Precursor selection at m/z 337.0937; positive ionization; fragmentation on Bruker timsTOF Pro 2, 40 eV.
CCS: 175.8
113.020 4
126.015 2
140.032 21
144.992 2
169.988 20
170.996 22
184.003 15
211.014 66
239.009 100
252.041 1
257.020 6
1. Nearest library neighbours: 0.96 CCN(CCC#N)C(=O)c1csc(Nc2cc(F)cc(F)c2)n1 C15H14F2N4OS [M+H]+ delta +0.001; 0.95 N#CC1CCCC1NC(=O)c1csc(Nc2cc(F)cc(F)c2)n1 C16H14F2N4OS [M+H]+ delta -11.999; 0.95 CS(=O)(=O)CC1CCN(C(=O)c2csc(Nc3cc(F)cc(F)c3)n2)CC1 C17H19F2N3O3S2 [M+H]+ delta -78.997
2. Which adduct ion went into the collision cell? [M+H]+
3. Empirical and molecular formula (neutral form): C15H14F2N4OS
4. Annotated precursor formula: C15H15F2N4OS+
5. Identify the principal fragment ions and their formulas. 257.020 C13H6FN2OS+, 239.009 C10H5F2N2OS+, 211.014 C9H5F2N2S+, 113.020 C6H3F2+
6. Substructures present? amide, aniline nitrogen, nitrile, benzene ring, thiazole, aryl fluoride
7. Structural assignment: s1cc(C(=O)N(C)C(C)CC#N)nc1Nc1cc(F)cc(F)c1
